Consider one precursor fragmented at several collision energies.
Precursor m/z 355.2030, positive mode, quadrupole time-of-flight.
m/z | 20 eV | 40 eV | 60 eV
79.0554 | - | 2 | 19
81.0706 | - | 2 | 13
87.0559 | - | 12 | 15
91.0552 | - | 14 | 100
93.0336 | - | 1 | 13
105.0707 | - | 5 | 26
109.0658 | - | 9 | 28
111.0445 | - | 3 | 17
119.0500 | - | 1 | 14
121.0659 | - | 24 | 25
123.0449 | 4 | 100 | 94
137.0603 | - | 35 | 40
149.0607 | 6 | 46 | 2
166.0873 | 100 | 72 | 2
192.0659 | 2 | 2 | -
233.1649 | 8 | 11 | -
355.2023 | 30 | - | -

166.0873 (C9H12NO2+) dominates at low energy and 91.0552 (C7H7+) at high energy.
Ionization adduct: [M+H]+
Candidate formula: C21H26N2O3
In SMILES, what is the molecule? CC(C)(CNC(=O)N1CCOc2cc(O)ccc2C1)Cc1ccccc1
